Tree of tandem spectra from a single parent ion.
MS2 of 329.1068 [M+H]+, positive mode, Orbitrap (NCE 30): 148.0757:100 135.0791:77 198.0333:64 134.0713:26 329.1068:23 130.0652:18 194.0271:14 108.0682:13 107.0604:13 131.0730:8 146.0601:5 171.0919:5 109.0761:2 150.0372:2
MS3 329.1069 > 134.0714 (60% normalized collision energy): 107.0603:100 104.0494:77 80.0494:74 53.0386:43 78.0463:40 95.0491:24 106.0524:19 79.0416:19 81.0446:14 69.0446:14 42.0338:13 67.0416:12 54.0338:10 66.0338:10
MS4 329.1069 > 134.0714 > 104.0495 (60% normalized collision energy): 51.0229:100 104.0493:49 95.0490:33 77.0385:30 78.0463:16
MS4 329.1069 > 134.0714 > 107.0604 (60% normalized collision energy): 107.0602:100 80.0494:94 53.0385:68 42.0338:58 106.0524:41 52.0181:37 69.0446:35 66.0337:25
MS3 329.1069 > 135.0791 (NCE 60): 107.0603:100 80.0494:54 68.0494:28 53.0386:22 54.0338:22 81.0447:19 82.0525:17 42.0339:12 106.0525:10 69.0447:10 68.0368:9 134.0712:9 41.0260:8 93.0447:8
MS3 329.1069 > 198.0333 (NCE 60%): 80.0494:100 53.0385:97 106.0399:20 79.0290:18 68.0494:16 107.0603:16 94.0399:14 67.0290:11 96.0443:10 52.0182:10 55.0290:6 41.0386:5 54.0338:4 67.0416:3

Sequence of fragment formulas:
C16H17N4O2S+ -(C9H9NO2S)-> C7H8N3+ -(H2N2)-> C7H6N+
C16H17N4O2S+ -(C9H9NO2S)-> C7H8N3+ -(CHN)-> C6H7N2+
C16H17N4O2S+ -(C9H8NO2S)-> C7H9N3+
C16H17N4O2S+ -(C9H9N)-> C7H8N3O2S+
{"formula": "C16H16N4O2S", "name": "N-(2-cyclopropylpyrimidin-5-yl)-1-methyl-1H-indole-7-sulfonamide", "smiles": "Cn1ccc2cccc(S(=O)(=O)Nc3cnc(C4CC4)nc3)c21"}
